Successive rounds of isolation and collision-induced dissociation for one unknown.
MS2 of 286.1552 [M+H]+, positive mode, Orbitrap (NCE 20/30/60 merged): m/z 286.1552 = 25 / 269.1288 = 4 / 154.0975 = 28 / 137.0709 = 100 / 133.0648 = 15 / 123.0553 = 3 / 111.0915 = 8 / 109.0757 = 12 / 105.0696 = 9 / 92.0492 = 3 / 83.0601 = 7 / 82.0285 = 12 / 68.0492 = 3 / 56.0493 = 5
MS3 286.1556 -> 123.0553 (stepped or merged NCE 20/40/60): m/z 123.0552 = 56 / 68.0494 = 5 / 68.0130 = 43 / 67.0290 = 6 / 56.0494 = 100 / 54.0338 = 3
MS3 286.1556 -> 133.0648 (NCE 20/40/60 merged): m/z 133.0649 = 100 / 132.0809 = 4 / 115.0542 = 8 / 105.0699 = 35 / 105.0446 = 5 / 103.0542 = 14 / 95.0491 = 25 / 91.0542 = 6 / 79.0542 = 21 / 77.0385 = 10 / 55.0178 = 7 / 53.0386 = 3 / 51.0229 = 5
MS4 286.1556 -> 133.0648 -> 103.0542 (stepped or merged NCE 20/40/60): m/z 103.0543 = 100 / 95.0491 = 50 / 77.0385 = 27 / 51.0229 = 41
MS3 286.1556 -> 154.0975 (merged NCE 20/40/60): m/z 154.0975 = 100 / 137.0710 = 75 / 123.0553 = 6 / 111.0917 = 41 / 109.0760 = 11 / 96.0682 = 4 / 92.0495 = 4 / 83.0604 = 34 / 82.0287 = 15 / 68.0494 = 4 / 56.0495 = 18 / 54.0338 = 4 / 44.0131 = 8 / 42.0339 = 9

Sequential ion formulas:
C16H20N3O2+ -(C10H13NO)-> C6H7N2O+
C16H20N3O2+ -(C7H11N3O)-> C9H9O+ -(CH2O)-> C8H7+
C16H20N3O2+ -(C9H8O)-> C7H12N3O+
formula: C16H19N3O2
smiles: CCc1nn(C)cc1C(=O)NC1c2ccccc2CC1O
